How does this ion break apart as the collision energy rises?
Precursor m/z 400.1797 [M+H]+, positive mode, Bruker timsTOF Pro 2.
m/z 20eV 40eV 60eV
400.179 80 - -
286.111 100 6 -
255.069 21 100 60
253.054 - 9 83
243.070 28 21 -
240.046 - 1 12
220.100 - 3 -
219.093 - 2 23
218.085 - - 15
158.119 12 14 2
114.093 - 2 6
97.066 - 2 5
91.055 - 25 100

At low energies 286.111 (C16H17ClN3+) dominates the spectrum; 91.055 (C7H7+) does so at high energies.
Fragments	286.111 C16H17ClN3+; 255.069 C15H12ClN2+; 253.054 C15H10ClN2+; 243.070 C14H12ClN2+; 158.119 C8H16NO2+; 91.055 C7H7+
Formula	C22H26ClN3O2
Smiles	c1cc2c(cc1Cl)nc(CN(C)C1(CO)CCOCC1)n2Cc1ccccc1
